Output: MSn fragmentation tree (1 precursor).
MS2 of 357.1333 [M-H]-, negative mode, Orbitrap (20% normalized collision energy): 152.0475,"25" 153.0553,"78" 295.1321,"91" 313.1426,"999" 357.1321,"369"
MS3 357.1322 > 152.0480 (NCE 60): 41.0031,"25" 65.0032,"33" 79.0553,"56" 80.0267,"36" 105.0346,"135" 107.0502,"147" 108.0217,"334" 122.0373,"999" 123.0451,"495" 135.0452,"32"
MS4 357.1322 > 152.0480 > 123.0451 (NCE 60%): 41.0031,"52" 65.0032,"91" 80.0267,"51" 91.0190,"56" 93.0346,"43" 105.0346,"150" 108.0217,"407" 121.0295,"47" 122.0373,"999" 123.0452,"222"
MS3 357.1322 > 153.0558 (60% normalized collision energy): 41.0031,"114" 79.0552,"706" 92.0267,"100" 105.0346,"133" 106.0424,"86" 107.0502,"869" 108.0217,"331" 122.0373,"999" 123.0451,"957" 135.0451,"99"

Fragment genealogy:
C20H21O6- -(C12H13O3)-> C8H8O3- -(CHO)-> C7H7O2-
C20H21O6- -(C12H12O3)-> C8H9O3-
Candidate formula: C20H22O6
Resolved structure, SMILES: CC(C)=CCc1ccc(Oc2c(O)cc(C)cc2CO)c(C(=O)O)c1O
Molecule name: 2-Hydroxy-6-[2-hydroxy-6-(hydroxymethyl)-4-methyl-phenoxy]-3-(3-methylbut-2-enyl)benzoic acid
It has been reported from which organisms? Trichoderma harzianum, Talaromyces pinophilus
